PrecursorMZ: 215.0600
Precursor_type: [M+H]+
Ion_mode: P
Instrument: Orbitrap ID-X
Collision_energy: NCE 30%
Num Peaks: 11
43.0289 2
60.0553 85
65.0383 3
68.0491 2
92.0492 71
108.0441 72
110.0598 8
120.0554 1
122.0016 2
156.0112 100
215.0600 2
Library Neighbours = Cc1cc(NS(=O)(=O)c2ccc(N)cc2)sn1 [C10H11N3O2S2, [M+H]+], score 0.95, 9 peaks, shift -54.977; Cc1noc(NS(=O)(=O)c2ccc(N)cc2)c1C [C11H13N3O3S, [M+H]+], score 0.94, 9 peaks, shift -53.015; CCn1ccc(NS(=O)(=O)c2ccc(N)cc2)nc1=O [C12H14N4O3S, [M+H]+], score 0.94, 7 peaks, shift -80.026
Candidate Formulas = C8H16Cl2O2 (-0.1 ppm), C7H10N4O2S (+1.3 ppm), C15H6N2 (-1.8 ppm), C5H12FN2O4P (+4.0 ppm); 8 CHNOPSFCl formulas within 5 ppm
Formula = C7H10N4O2S
Fragments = 156.0112 C6H6NO2S+, 92.0492 C6H6N+, 60.0553 CH6N3+
Class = Benzenesulfonamides
Name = sulfaguanidine
Smiles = NC(N)=NS(=O)(=O)c1ccc(N)cc1
